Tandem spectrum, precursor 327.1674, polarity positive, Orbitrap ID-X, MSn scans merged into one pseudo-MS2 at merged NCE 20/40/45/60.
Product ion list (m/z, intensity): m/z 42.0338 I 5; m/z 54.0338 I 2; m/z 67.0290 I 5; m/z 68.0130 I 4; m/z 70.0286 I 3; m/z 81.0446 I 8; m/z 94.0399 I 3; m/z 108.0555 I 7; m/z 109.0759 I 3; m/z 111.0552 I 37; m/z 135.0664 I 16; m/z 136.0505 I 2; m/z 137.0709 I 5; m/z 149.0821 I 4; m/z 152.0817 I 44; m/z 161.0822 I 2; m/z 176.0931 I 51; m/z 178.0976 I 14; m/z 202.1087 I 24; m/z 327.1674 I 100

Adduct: [M+H]+
Fragments: 202.1087 C10H12N5+; 176.0931 C8H10N5+; 152.0817 C7H10N3O+; 135.0664 C6H7N4+; 111.0552 C5H7N2O+
Formula: C15H18N8O
Rdbe: 11
Smiles: COc1cc(N2CCN(c3nccn4c(C)nnc34)CC2)ncn1
